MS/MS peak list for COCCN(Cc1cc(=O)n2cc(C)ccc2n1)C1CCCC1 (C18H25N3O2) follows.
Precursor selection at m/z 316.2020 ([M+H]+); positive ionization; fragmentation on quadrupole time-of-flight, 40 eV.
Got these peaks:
88.0761;21 = C4H10NO+ / 110.0605;29 / 145.0765;404 = C9H9N2+ / 171.0795;41 / 172.0874;69 = C10H10N3+ / 173.0715;999 = C10H9N2O+ / 216.1131;97 = C12H14N3O+ / 248.1397;20 = C13H18N3O2+
